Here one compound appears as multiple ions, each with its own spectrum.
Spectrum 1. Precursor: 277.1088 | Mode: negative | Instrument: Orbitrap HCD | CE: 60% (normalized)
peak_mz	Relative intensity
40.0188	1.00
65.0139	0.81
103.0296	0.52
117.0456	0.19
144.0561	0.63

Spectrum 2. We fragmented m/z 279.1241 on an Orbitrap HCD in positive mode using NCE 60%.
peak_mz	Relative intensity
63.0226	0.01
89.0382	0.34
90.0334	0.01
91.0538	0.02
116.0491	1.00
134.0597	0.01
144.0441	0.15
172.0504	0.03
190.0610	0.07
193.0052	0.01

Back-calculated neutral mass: 278.1161 from 277.1088 as [M-H]-, 278.1168 from 279.1241 as [M+H]+.
- Identify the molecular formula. C16H14N4O
- Label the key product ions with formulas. from the [M+H]+ precursor, 116.0491 C8H6N+, 89.0382 C7H5+
- 2D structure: O=C(NCc1ccccc1)c1cc(-c2ccncc2)n[nH]1
